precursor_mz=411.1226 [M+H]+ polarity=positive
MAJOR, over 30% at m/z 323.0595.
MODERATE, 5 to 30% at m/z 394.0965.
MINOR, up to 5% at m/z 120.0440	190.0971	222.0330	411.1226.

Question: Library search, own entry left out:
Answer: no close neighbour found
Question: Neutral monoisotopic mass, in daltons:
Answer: 410.1161
Question: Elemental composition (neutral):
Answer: C19H18N6O3S
Question: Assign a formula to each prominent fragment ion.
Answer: 394.0965 C19H16N5O3S+, 323.0595 C16H11N4O2S+
Question: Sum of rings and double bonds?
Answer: 14
Question: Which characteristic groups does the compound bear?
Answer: amide; benzene ring; pyridine; thiazole
Question: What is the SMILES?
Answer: NC(=O)CCNC(=O)c1ccc(NC(=O)c2csc(Nc3ccccn3)n2)cc1
Question: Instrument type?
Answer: Orbitrap ID-X
Question: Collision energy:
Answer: NCE 20
